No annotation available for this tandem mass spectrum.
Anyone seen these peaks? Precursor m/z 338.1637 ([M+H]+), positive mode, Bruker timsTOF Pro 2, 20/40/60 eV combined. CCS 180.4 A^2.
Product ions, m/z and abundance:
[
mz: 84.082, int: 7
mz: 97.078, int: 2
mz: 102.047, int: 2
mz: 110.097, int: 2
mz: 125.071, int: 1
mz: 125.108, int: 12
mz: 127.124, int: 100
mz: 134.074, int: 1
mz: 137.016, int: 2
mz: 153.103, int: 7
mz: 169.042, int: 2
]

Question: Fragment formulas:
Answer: 127.124 C7H15N2+, 125.108 C7H13N2+, 84.082 C5H10N+
Question: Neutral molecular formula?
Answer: C17H24ClN3O2
Question: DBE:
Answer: 7
Question: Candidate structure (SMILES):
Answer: COCC(NC(=O)N1CCN2CCCC2C1)c1ccc(Cl)cc1
Question: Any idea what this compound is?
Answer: N-[1-(4-chlorophenyl)-2-methoxyethyl]-octahydropyrrolo[1,2-a]pyrazine-2-carboxamide
